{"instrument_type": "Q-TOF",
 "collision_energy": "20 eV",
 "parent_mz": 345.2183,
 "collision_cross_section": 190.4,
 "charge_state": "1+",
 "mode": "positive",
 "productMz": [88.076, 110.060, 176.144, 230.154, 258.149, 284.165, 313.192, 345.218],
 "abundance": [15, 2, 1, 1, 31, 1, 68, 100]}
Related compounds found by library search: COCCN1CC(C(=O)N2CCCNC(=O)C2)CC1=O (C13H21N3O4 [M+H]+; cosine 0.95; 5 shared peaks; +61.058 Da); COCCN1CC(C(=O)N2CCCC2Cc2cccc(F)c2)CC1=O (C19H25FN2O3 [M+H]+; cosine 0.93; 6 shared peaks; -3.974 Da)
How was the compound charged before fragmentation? [M+H]+
Which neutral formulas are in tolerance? C20H28N2O3 (+3.0 ppm), C20H28F4 (-4.9 ppm), C17H29F5O (-8.2 ppm); 26 CHNOPSFCl formulas within 10 ppm
Composition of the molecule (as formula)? C20H28N2O3
Fragment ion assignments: 313.192 C19H25N2O2+, 258.149 C16H20NO2+, 88.076 C4H10NO+
Can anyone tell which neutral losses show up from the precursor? CH4O (methanol) to 313.192
Detected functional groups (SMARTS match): amide; lactam; methoxy; benzene ring; piperidine
Write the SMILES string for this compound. c1ccccc1CC1CCN(C(=O)C2CC(=O)N(CCOC)C2)CC1
Record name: 4-(4-benzylpiperidine-1-carbonyl)-1-(2-methoxyethyl)pyrrolidin-2-one
